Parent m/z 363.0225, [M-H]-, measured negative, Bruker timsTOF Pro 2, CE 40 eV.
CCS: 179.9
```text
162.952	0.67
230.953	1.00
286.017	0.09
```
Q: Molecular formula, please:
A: C16H11Cl2FN4O
Q: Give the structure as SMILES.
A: Cc1nc(NC(=O)c2cc(F)c(Cl)cc2Cl)n(-c2ccccc2)n1
Q: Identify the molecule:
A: 2,4-dichloro-5-fluoro-N-(3-methyl-1-phenyl-1H-1,2,4-triazol-5-yl)benzamide
